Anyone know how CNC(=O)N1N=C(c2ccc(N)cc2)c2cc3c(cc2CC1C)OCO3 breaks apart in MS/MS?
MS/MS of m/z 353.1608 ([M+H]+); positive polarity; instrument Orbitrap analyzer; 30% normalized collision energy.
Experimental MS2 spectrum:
293.0813	31
296.1401	24
322.1196	100
